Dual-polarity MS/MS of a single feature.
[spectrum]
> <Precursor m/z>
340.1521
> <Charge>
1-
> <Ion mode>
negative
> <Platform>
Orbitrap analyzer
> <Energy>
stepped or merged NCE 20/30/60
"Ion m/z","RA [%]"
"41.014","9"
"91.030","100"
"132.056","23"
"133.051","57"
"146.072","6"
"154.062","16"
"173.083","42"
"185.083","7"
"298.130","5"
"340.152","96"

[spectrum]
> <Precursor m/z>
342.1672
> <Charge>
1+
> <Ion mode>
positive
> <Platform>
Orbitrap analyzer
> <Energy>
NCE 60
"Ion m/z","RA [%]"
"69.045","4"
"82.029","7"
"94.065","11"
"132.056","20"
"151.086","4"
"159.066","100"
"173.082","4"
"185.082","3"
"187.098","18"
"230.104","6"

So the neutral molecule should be 341.1594 from 340.1521 as [M-H]-; 341.1599 from 342.1672 as [M+H]+.
Anyone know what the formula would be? C16H19N7O2. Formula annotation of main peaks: from the [M+H]+ precursor, 187.098 C10H11N4+; 173.082 C9H9N4+; 159.066 C8H7N4+; 132.056 C7H6N3+. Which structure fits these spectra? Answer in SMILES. Cn1c(N2CCC(Nc3ncnn4cccc34)C2)cc(=O)n(C)c1=O.
